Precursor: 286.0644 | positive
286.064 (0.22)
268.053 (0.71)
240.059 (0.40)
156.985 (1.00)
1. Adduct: [M+H]+
2. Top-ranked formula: C13H13ClFNO3
3. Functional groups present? carboxylic acid; amide; benzene ring; piperidine; aryl fluoride; aryl chloride
4. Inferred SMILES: O=C(O)C1CCCN(C(=O)c2c(F)cccc2Cl)C1
5. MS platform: Orbitrap ID-X
6. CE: NCE 20%
